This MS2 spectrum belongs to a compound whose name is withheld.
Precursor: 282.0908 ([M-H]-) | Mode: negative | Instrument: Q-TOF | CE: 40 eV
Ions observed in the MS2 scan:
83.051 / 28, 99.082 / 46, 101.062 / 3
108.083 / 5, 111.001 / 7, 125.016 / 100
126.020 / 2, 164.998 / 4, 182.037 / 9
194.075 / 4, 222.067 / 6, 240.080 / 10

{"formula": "C14H18ClNO3", "smiles": "CC(=O)N(Cc1ccc(Cl)cc1)C(C(=O)O)C(C)C"}
